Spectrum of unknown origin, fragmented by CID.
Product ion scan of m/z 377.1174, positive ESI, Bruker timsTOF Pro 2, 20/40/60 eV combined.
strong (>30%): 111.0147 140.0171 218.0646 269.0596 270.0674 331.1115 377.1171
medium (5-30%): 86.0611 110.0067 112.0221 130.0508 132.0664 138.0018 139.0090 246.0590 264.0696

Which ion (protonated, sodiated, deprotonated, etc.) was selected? [M+H]+
Determine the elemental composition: C18H20N2O5S
Groups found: carboxylic acid, amide, benzene ring, morpholine, thiazole
Inferred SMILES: Cc1ccc(OCc2nc(CC(=O)N3CCOCC3C(=O)O)cs2)cc1
Known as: 4-(2-{2-[(4-methylphenoxy)methyl]-1,3-thiazol-4-yl}acetyl)morpholine-3-carboxylic acid
